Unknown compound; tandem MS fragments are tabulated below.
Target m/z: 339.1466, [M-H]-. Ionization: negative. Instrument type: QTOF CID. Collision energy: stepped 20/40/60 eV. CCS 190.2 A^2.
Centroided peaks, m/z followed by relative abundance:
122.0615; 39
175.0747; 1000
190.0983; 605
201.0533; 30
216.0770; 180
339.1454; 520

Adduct [M-H]- -> M = 339.1466 + 1.0073 = 340.1539 Da
Mass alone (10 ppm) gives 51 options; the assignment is C18H20N4O3, error +1.0 ppm, RDBE 11.
Main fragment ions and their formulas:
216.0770 C11H10N3O2-, loss of C7H9NO
190.0983 C10H12N3O-, loss of C8H7NO2
122.0615 C7H8NO-, loss of C11H11N3O2
Structural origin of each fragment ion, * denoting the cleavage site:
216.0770 *C(=O)Cc1c(C)nc2c(c1C)c(=O)[nH]n2C
190.0983 *Cc1c(C)nc2c(c1C)c(=O)[nH]n2C
122.0615 *Nc1cccc(OC)c1
Everything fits COc1cccc(NC(=O)Cc2c(C)nc3c(c2C)c(=O)[nH]n3C)c1, a C18H20N4O3 molecule.
